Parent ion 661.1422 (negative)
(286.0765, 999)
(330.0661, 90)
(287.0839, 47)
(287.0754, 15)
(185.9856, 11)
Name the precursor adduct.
[2M-H]-
Calc. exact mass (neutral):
331.0742
What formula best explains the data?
C15H19Cl2NO3
Formula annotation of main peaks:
330.0661 C15H18Cl2NO3-, 286.0765 C14H18Cl2NO-
Assigned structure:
CCC1(O)CCN(C(C(=O)O)c2cc(Cl)cc(Cl)c2)CC1
Identify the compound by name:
2-(3,5-dichlorophenyl)-2-(4-ethyl-4-hydroxypiperidin-1-yl)acetic acid
MS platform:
Bruker timsTOF Pro 2
Energy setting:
stepped 20/40/60 eV
Collision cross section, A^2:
254.0
